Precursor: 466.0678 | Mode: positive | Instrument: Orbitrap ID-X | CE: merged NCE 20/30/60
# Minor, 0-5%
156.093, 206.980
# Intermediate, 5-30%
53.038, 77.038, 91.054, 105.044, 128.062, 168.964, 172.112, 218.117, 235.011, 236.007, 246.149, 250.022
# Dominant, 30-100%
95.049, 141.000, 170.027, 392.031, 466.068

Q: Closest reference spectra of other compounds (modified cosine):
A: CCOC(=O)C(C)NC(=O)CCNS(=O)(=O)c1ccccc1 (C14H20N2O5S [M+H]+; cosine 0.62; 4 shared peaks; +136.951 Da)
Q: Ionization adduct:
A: [M+H]+
Q: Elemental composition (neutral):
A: C21H24BrNO4S
Q: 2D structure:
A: CCOC(=O)C1(Cc2ccccc2Br)CCN(S(=O)(=O)c2ccccc2)CC1
